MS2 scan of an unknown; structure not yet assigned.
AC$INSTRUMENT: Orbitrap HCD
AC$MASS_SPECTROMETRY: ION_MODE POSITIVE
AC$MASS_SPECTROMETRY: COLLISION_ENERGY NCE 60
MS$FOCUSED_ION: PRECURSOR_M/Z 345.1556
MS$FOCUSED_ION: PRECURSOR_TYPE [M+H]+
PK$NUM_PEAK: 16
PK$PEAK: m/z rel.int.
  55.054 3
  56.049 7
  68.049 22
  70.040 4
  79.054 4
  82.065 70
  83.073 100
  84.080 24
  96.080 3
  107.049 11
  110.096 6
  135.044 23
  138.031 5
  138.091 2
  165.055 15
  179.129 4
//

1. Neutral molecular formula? C17H20N4O4
2. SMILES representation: c12ccc(OC(C)C(=O)N3CCC(n4nccn4)CC3)cc1OCO2
